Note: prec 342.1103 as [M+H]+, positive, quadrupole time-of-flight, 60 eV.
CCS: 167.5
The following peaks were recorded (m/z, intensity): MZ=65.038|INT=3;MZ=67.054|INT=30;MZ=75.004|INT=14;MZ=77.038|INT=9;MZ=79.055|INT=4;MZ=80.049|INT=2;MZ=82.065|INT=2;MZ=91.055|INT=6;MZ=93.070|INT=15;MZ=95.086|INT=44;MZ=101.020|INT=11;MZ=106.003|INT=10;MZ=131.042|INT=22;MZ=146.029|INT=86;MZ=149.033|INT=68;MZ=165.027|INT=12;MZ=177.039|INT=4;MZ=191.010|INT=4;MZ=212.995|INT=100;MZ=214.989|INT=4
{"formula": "C12H18F3N3O3S", "fragments": "212.995 C5H4F3N2O2S+; 149.033 C5H4F3N2+; 131.042 C5H5F2N2+; 95.086 C7H11+; 67.054 C5H7+", "smiles": "Cn1cc(S(=O)(=O)NCC2CCC(C)(C)O2)c(C(F)(F)F)n1", "name": "N-[(5,5-dimethyloxolan-2-yl)methyl]-1-methyl-3-(trifluoromethyl)-1H-pyrazole-4-sulfonamide"}
